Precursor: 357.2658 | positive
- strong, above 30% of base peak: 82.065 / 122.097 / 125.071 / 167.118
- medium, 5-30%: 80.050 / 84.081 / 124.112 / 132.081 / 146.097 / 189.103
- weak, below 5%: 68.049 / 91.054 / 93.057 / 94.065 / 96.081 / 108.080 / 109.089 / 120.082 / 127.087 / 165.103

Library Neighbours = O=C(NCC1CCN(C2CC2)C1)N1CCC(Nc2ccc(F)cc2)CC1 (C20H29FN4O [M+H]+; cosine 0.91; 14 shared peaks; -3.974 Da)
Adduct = [M+H]+
Neutral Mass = 356.2576
Candidate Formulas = C18H33FN4O2 (-0.6 ppm), C13H34ClFN8 (+1.8 ppm), C21H32N4O (+2.6 ppm), C21H40S2 (+3.9 ppm), C16H32F4N4 (+6.2 ppm); 14 CHNOPSFCl formulas within 10 ppm
Formula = C21H32N4O
Diagnostic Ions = 84.081 = tetrahydropyridinium (piperidine type)
Groups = tertiary amine, aniline nitrogen, urea, benzene ring, piperidine, pyrrolidine
Smiles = CN(c1ccccc1)C1CCN(C(=O)NCC2CCN(C3CC3)C2)CC1
Name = N-[(1-cyclopropylpyrrolidin-3-yl)methyl]-4-[methyl(phenyl)amino]piperidine-1-carboxamide
Instrument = Bruker timsTOF Pro 2
Collision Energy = 60 eV
Ccs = 192.9
